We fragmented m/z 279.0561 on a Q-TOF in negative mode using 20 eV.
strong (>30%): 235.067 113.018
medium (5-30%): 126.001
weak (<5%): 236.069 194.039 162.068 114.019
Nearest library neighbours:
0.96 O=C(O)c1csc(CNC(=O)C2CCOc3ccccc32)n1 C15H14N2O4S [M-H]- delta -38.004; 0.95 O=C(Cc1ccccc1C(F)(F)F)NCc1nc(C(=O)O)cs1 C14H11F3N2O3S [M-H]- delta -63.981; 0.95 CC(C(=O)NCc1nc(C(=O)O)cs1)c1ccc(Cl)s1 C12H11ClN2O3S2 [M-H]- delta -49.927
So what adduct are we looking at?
[M-H]-
What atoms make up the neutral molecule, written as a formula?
C11H12N4O3S
Write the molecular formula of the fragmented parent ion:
C11H11N4O3S-
Annotated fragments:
235.067 C10H11N4OS-; 126.001 C5H4NOS-; 113.018 C4H5N2S-
Substructures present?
carboxylic acid; amide; pyrazole; thiazole
Structure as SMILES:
c1(C(=O)O)csc(CNC(=O)C(C)n2cccn2)n1
